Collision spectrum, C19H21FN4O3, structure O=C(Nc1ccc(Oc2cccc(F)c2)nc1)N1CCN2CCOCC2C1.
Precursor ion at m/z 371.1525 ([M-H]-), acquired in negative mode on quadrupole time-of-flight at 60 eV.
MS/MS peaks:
idx	peak_mz	Height	assignment
1	91.019	7.7	C6H3O-
2	91.030	40.1	C5H3N2-
3	108.032	12.2	C5H4N2O-
4	111.020	7.7
5	111.025	28.1	C6H4FO-
6	134.011	6.0	C6H2N2O2-
7	134.014	18.5
8	134.035	2.5	C6H4N3O-
9	134.042	4.0
10	135.020	100.0	C6H3N2O2-
11	144.048	2.3
12	147.055	3.5	C8H7N2O-
13	148.065	9.9	C8H8N2O-
14	153.039	5.2
15	159.038	6.9
16	185.049	9.9
17	200.030	8.9
18	229.040	19.8
19	232.097	7.8
CCS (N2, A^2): 208.6
